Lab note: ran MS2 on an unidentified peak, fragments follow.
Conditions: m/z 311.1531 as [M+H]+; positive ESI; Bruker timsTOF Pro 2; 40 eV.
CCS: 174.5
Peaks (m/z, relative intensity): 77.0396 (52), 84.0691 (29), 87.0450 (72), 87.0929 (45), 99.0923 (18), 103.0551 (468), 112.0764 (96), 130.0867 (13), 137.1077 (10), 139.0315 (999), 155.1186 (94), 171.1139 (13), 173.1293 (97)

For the [M+H]+ case the neutral comes to 311.1531 - 1.0073 = 310.1458 Da.
Taking C16H23ClN2O2 from the 32 candidates at 10 ppm (+3.3 ppm error, RDBE 6).
Working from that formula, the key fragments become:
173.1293 C8H17N2O2+, loss of C8H7Cl
155.1186 C8H15N2O+, loss of C8H9ClO
139.0315 C8H8Cl+, loss of C8H16N2O2
112.0764 C6H10NO+, loss of C10H14ClNO
103.0551 C8H7+, loss of C8H17ClN2O2
87.0929 C4H11N2+, loss of C12H13ClO2
87.0450 C4H7O2+, loss of C12H17ClN2
77.0396 C6H5+, loss of C10H19ClN2O2; phenyl
Fragmentation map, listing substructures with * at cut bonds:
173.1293 *N1CCN(CCCC(=O)O)CC1
155.1186 *C(=O)CCCN1CCN(*)CC1
139.0315 *C(C)c1ccccc1Cl
103.0551 *c1ccccc1C(*)C
ID: C1CN(CCCC(=O)O)CCN1C(C)c1ccccc1Cl  FORMULA: C16H23ClN2O2
